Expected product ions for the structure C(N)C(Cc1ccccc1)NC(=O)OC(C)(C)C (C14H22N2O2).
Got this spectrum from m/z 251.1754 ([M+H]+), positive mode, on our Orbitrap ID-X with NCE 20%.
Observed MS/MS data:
91.0544 (5, C7H7+), 117.0700 (14, C9H9+), 134.0965 (63, C9H12N+), 151.1231 (100, C9H15N2+), 178.0866 (5, C10H12NO2+), 195.1130 (45, C10H15N2O2+)
